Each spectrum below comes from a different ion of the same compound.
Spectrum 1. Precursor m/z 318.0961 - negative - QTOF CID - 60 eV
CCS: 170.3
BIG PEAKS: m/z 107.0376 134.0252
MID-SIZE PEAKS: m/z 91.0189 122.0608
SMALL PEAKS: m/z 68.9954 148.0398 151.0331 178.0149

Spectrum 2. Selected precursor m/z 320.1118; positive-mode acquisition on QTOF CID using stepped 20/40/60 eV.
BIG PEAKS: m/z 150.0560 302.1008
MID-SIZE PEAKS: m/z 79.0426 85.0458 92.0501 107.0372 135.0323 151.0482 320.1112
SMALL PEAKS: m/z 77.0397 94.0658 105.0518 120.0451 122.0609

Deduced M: 319.1034 from 318.0961 as [M-H]-, 319.1045 from 320.1118 as [M+H]+.
FORMULA	C14H16F3NO4
FRAGMENTS	from the [M-H]- precursor, 134.0252 C7H4NO2-, 122.0608 C7H8NO-, 107.0376 C6H5NO-, 91.0189 C6H3O-, 68.9954 CF3-
SMILES	COc1cc(NC(=O)CC(C)(C)C(F)(F)F)ccc1C(=O)O
